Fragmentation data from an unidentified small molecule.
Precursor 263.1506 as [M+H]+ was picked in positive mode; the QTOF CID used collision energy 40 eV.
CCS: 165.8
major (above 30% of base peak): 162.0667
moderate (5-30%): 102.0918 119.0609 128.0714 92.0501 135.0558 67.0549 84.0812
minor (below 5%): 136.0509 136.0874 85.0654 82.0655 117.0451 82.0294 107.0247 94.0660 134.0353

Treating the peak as [M+H]+ leaves a neutral of 263.1506 - 1.0073 = 262.1433 Da.
The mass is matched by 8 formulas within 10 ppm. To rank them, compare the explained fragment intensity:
C13H18N4O2 +1.3 ppm, 100%
C10H19FN4O3 -3.0 ppm, 25%
C11H23N2O3P -5.0 ppm, 25%
C12H23ClN2O2 -5.7 ppm, 22%
Formula C13H18N4O2 matches the most product ion signal (+1.3 ppm, 7 rings plus double bonds).
Consistent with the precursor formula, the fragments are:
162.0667 C8H8N3O+, loss of C5H11NO
128.0714 C6H10NO2+, loss of C7H9N3
119.0609 C7H7N2+, loss of C6H12N2O2
102.0918 C5H12NO+, loss of C8H7N3O
92.0501 C6H6N+, loss of C7H13N3O2
84.0812 C5H10N+, loss of C8H9N3O2
67.0549 C5H7+, loss of C8H12N4O2
Here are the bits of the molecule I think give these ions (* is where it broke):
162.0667 *C(=O)Nc1ccc(C2CC2)nn1
128.0714 *C(=O)N1CCC(CO)C1
119.0609 *c1ccc(C2CC2)nn1
102.0918 *N1CCC(CO)C1
It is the C13H18N4O2 compound drawn as O=C(Nc1ccc(C2CC2)nn1)N1CCC(CO)C1.
